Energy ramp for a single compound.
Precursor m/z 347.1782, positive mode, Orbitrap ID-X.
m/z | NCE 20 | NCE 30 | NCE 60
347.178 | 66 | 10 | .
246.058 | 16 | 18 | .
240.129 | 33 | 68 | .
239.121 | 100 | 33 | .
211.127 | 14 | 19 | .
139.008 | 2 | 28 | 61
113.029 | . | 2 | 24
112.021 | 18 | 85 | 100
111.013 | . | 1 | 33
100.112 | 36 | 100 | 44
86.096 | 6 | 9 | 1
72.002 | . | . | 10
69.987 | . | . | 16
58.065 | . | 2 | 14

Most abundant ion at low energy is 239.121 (C12H19N2OS+); at high energy it is 112.021 (C5H6NS+).
- Precursor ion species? [M+H]+
- Best-fit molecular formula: C19H26N2O2S
- Which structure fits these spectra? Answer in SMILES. C(CC)N(CCC)C(=O)c1sc(COc2ccc(C)cc2)nc1C
